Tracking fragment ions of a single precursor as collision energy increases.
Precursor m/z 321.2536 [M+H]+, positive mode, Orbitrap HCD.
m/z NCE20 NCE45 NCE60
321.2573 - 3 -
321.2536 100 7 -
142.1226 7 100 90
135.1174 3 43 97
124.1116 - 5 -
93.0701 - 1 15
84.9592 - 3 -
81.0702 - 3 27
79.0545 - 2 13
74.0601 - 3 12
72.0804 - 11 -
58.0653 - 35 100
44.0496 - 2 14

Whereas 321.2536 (C19H33N2O2+) is the most intense fragment under gentle conditions, 58.0653 (C3H8N+) prevails under harsh ones.
{"fragments": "142.1226 C8H16NO+; 135.1174 C10H15+; 93.0701 C7H9+; 81.0702 C6H9+; 79.0545 C6H7+; 74.0601 C3H8NO+; 72.0804 C4H10N+; 58.0653 C3H8N+", "formula": "C19H32N2O2", "smiles": "CN(CC(=O)NC12CC3CC(CC(C3)C1)C2)CC1CCCC1O"}
